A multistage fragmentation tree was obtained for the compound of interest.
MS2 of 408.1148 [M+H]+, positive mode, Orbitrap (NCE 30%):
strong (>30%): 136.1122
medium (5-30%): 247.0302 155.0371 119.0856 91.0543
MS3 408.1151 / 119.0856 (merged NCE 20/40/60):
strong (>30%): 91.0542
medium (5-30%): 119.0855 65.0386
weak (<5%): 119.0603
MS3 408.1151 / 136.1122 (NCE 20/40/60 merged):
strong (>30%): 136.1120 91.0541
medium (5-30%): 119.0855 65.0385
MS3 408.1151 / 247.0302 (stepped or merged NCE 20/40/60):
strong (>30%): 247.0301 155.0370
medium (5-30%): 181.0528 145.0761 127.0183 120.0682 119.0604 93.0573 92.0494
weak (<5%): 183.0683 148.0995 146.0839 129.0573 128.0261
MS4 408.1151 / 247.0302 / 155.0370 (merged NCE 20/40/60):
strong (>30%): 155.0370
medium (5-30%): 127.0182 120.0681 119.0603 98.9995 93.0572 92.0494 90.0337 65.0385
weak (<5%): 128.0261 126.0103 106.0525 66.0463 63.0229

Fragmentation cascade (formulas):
C19H23ClN3O3S+, minus C10H12ClN3O3S gives C9H11+
C19H23ClN3O3S+, minus C10H9ClN2O3S gives C9H14N+
C19H23ClN3O3S+, minus C10H11NO gives C9H12ClN2O2S+, minus C2H4O2S gives C7H8ClN2+
{"formula": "C19H22ClN3O3S", "smiles": "O=C(NCCCc1ccccc1)Nc1ccc(Cl)c(N2CCCS2(=O)=O)c1"}
